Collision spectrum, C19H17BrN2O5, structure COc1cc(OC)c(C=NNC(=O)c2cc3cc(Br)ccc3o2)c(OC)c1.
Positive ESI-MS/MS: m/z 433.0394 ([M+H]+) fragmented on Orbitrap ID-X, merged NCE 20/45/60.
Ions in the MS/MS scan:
> 30 %:
179.0576 [C9H9NO3+], 194.0810 [C10H12NO3+], 433.0383 [C19H18BrN2O5+]
5–30 %:
95.0489, 109.0646 [C7H9O+], 150.0547 [C8H8NO2+], 151.0626 [C8H9NO2+], 155.0700 [C8H11O3+], 167.0702 [C9H11O3+], 169.0857 [C9H13O3+], 178.0498 [C9H8NO3+], 209.9549 [C8H5BrNO+], 222.9389 [C9H4BrO2+], 264.9606 [C10H6BrN2O2+]
≤ 5 %:
122.0360 [C7H6O2+], 124.0517 [C7H8O2+], 137.0595 [C8H9O2+], 139.0752 [C8H11O2+], 164.0341, 237.9498 [C9H5BrNO2+]
